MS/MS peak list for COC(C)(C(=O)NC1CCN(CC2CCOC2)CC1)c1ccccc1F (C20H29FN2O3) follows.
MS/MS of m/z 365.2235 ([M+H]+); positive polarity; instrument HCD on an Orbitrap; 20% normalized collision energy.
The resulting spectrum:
365.223	999	C20H30FN2O3+
333.197	239	C19H26FN2O2+
166.123	108	C10H16NO+
98.096	30	C6H12N+
287.176	24
138.091	21	C8H12NO+
